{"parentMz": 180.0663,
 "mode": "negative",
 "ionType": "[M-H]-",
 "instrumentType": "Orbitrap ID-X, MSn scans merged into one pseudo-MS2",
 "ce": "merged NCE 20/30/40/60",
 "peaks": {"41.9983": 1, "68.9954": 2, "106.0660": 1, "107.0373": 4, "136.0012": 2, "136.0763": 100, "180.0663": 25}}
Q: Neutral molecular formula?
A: C9H11NO3
Q: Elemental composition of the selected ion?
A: C9H10NO3-
Q: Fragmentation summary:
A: 136.0763 C8H10NO-; 107.0373 C6H5NO-
Q: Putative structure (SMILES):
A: CCc1cc(C(=O)O)cn(C)c1=O
